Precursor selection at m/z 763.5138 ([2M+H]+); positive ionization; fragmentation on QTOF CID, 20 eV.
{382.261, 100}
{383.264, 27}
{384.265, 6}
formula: C22H31N5O
fragments: 382.261 C22H32N5O+
